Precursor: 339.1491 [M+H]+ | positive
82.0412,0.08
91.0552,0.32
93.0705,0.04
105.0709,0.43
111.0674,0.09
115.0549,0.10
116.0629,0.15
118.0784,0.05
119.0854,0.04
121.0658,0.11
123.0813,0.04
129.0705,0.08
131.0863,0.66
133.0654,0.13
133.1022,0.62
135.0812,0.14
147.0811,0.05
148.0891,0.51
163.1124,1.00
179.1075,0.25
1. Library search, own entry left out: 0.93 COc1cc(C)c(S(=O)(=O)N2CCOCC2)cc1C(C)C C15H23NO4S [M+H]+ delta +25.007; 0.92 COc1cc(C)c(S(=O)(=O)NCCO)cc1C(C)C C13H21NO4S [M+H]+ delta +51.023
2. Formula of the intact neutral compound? C15H22N4O3S
3. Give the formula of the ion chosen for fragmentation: C15H23N4O3S+
4. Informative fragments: 91.0552 = benzyl/tropylium
5. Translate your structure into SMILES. COc1cc(C)c(S(=O)(=O)N(C)Cc2nnc[nH]2)cc1C(C)C
6. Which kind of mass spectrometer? Bruker timsTOF Pro 2
7. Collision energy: 40 eV
8. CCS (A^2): 185.9
